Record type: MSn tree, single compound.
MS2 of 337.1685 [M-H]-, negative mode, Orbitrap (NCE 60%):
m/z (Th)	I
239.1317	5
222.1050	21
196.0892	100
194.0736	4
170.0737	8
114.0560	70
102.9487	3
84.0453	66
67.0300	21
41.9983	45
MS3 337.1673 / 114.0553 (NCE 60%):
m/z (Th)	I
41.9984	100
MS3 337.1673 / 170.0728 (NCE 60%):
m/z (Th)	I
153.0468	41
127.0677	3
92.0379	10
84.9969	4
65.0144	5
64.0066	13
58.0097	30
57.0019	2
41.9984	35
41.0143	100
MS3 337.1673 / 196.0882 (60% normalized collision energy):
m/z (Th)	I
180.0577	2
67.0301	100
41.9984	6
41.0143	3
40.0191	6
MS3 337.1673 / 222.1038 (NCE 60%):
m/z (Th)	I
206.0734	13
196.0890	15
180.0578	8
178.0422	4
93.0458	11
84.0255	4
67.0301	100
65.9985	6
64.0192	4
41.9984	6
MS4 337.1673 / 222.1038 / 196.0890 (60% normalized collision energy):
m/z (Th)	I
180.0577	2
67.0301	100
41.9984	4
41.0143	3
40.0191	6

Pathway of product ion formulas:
C16H22FN4O3-, minus C11H14FN3O gives C5H8NO2-
Question: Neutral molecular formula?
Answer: C16H23FN4O3
Question: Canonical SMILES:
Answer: CC(C)c1nc(N2CCN(C(=O)C3CCOC3)CC2)[nH]c(=O)c1F
